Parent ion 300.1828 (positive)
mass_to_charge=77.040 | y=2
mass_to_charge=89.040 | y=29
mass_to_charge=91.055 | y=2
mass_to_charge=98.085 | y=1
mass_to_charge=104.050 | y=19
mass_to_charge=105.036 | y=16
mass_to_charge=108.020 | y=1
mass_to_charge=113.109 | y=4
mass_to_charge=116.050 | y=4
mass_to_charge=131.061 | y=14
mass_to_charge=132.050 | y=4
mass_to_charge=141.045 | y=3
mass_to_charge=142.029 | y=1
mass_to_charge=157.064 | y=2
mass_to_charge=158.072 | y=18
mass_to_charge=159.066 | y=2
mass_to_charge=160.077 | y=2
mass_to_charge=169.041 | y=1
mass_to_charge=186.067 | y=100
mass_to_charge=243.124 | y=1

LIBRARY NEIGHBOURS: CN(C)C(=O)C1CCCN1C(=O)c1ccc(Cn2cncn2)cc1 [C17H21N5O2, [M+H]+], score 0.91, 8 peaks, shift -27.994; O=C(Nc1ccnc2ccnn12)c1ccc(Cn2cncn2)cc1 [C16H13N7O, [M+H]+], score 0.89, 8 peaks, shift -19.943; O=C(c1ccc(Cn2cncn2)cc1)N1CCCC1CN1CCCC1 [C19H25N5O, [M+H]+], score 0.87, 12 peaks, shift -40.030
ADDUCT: [M+H]+
FORMULA: C16H21N5O
PRECURSOR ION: C16H22N5O+
FRAGMENTS: 186.067 C10H8N3O+, 158.072 C9H8N3+, 105.036 C7H5O+, 104.050 C7H6N+, 89.040 C7H5+
SMILES: CC1CN(C)CCN1C(=O)c1ccc(Cn2cncn2)cc1
INSTRUMENT: Bruker timsTOF Pro 2
COLLISION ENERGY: 40 eV
CCS: 183.1
